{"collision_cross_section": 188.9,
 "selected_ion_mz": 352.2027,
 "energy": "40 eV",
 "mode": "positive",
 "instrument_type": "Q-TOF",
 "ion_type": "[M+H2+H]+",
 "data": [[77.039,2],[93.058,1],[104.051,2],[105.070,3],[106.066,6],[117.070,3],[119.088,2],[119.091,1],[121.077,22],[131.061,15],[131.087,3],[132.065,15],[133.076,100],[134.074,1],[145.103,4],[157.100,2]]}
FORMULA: C21H23N3O2
SMILES: Cc1ccc(C2(C(=O)NCc3cnn4ccccc34)CCOCC2)cc1
